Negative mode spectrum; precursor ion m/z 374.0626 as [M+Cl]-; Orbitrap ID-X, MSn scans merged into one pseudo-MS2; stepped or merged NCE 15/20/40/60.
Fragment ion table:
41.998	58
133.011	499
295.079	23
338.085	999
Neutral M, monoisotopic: 339.0929
Candidate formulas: C13H16F3NO6 (+0.7 ppm), C19H17NO3S (+0.8 ppm), C11H21N3O5S2 (+2.8 ppm), C20H10FN5 (+3.5 ppm); 36 CHNOPSFCl formulas within 5 ppm
What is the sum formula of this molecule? C19H17NO3S
Sum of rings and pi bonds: 12
Tentative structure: CCCOC(=O)c1ccc(NC(=O)c2csc3ccccc23)cc1
